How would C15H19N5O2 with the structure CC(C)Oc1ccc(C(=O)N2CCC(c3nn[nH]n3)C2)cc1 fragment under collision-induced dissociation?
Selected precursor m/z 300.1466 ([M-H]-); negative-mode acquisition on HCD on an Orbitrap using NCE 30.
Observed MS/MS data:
42.0092,100;
148.0399,16 C8H6NO2-;
178.0870,10 C10H12NO2-;
200.0711,8;
272.1404,9;
300.1467,99 C15H18N5O2-
